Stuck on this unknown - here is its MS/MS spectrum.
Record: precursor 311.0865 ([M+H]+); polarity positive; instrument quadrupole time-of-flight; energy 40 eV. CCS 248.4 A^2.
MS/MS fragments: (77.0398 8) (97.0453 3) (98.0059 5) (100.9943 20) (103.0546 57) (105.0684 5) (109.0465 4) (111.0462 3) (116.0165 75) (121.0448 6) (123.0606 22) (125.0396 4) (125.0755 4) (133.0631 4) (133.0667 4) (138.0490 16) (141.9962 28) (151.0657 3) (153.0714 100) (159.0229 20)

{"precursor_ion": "C14H16FN2O3S+", "formula": "C14H15FN2O3S", "rdbe": "8", "smiles": "COc1cc(C(=O)NC(C)c2c(F)cccc2OC)sn1"}
